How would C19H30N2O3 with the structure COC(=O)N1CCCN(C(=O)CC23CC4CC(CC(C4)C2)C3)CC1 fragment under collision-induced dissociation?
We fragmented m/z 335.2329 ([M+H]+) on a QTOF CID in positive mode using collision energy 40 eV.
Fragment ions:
mz,intensity,formula
135.1173,999,C10H15+
159.1133,373,C7H15N2O2+
127.0871,369,C6H11N2O+
149.1331,95,C11H17+
99.0924,71,C5H11N2+
99.0560,50,C4H7N2O+
116.0712,30,C5H10NO2+
CCS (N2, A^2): 180.5
